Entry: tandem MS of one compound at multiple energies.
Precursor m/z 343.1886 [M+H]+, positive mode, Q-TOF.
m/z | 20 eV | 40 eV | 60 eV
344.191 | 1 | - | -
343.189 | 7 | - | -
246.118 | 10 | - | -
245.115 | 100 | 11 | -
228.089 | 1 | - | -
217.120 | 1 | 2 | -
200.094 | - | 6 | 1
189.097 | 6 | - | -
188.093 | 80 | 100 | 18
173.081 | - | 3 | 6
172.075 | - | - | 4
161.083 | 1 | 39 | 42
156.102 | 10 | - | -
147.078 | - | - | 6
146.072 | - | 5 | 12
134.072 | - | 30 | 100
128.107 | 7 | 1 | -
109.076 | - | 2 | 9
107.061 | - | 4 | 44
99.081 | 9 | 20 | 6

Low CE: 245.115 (C11H13N6O+) most intense. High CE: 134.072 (C7H8N3+) most intense.
{"fragments": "245.115 C11H13N6O+; 188.093 C9H10N5+; 146.072 C8H8N3+; 134.072 C7H8N3+; 99.081 C6H11O+", "formula": "C17H22N6O2", "smiles": "Cc1cc(C)n2ncc(-c3noc(CNC(=O)CC(C)(C)C)n3)c2n1", "name": "N-[(3-{5,7-dimethylpyrazolo[1,5-a]pyrimidin-3-yl}-1,2,4-oxadiazol-5-yl)methyl]-3,3-dimethylbutanamide"}
